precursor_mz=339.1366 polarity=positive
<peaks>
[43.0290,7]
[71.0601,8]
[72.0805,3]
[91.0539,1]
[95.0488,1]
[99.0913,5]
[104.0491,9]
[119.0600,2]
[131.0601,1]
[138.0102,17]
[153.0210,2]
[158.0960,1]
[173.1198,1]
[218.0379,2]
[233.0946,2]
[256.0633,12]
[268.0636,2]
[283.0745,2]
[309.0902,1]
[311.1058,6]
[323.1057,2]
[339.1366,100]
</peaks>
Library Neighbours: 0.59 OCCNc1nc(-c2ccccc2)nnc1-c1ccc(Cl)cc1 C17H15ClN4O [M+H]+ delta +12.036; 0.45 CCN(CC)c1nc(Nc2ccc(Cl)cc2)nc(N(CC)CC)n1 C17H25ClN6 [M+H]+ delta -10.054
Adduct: [M+H]+
Formula: C19H19ClN4
Precursor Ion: C19H20ClN4+
Fragments: 311.1058 C17H16ClN4+; 72.0805 C4H10N+
Groups: benzene ring, aryl chloride
Smiles: CCN(CC)c1nc(-c2ccc(Cl)cc2)nnc1-c1ccccc1
Instrument: Orbitrap ID-X
Collision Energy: NCE 20/60 merged
